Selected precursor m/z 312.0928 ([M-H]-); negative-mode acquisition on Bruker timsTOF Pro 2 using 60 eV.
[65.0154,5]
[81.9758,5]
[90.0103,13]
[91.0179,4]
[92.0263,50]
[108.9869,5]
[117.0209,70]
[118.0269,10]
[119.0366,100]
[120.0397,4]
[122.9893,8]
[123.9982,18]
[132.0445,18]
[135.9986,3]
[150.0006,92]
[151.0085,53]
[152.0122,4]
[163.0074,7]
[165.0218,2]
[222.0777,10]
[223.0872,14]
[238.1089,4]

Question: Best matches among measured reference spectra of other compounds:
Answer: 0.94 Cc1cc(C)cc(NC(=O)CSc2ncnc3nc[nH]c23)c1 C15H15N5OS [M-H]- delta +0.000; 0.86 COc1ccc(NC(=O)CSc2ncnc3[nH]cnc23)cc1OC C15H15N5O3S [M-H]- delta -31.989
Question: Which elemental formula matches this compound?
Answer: C15H15N5OS
Question: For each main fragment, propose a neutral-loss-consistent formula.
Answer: 163.0074 C6H3N4S-, 151.0085 C5H3N4S-, 132.0445 C8H6NO-, 119.0366 C5H3N4-, 117.0209 C5HN4-
Question: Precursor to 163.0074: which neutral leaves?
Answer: C9H11NO
Question: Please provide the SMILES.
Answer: CCc1cccc(NC(=O)CSc2ncnc3nc[nH]c23)c1
